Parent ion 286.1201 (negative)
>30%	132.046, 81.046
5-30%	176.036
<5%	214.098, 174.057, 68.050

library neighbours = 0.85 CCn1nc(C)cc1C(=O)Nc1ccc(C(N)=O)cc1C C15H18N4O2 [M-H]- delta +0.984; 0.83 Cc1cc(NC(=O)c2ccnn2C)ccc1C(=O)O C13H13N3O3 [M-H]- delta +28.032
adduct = [M-H]-
candidate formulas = C15H17N3O3 (+1.3 ppm), C13H14FN7 (-7.3 ppm), C9H22ClN3O5 (+9.0 ppm); 29 CHNOPSFCl formulas within 10 ppm
formula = C15H17N3O3
fragments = 176.036 C9H6NO3-; 132.046 C8H6NO-; 81.046 C4H5N2-
groups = carboxylic acid; amide; benzene ring; pyrazole
smiles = CCn1nc(C)cc1C(=O)Nc1ccc(C(=O)O)c(C)c1
instrument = Bruker timsTOF Pro 2
collision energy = 40 eV
ccs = 172.4
